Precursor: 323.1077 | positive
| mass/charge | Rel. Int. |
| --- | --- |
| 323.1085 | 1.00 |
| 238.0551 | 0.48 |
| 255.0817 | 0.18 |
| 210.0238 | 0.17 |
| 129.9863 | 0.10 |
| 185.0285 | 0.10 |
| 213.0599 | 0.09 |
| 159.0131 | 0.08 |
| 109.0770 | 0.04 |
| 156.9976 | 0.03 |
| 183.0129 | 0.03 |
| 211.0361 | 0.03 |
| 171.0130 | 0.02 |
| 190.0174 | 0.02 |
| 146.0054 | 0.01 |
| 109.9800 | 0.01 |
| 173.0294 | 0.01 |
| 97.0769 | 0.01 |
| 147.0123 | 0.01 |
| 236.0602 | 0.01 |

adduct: [M+H]+
neutral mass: 322.0997
formula: C15H16ClFN4O
precursor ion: C15H17ClFN4O+
fragments: 255.0817 C11H13ClFN4+, 213.0599 C10H11ClFN2+, 185.0285 C8H7ClFN2+, 183.0129 C8H5ClFN2+, 159.0131 C6H5ClFN2+, 156.9976 C6H3ClFN2+, 129.9863 C5H2ClFN+
groups: pyridine; piperidine; aryl fluoride; aryl chloride
smiles: Fc1cc(Cl)cnc1N1CCCC(c2noc(C3CC3)n2)C1
instrument: Bruker timsTOF Pro 2
collision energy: stepped 20/40/60 eV
ccs: 170.8
